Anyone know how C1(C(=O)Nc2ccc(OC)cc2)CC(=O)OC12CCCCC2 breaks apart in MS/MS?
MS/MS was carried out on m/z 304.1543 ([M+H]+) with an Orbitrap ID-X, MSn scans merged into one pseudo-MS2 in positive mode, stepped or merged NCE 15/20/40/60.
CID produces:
mz, rel. int.
79.054, 29.6
91.054, 25.9
93.057, 58.6
93.069, 34.0
107.085, 18.5
122.060, 56.8
124.075, 96.2
135.080, 32.3
137.096, 26.1
163.075, 37.5
286.144, 100.0
304.153, 42.2
